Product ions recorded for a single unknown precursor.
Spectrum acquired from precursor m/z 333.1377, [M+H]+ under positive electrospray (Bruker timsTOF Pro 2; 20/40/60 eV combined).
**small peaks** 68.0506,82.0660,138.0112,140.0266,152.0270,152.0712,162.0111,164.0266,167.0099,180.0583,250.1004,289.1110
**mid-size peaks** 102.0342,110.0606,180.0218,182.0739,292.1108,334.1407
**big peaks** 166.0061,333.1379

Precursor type [M+H]+; M(neutral) = 333.1377 - 1.0073 = 332.1304 Da.
Elemental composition C18H21ClN2O2 (+3.8 ppm, RDBE 9), picked from 64 formulas within 10 ppm.
Explained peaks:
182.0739 C10H13ClN+, loss of C8H9NO2
180.0218 C9H7ClNO+, loss of C9H15NO
166.0061 C8H5ClNO+, loss of C10H17NO
110.0606 C6H8NO+, loss of C12H14ClNO
102.0342 C7H4N+, loss of C11H18ClNO2
Substructure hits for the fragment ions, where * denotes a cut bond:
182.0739 *N1CCCCc2cc(Cl)ccc21
110.0606 *Cc1c(C)noc1C
Output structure c1cc(Cl)cc2c1N(C(=O)CCc1c(C)noc1C)CCCC2, formula C18H21ClN2O2.
